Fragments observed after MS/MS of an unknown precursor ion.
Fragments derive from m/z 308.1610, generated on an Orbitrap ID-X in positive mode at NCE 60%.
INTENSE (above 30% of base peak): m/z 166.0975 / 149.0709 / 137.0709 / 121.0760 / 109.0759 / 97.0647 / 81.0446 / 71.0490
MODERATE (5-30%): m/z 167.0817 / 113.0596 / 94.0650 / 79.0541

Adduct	[M+H]+
Neutral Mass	307.1532
Precursor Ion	C15H22N3O4+
Fragments	166.0975 C8H12N3O+; 137.0709 C7H9N2O+; 121.0760 C7H9N2+
Formula	C15H21N3O4
Rdbe	7
Groups	carboxylic acid, amide, imidazole
Smiles	O1CCCC(CC(=O)O)(NC(=O)C2CCc3cncn3C2)C1
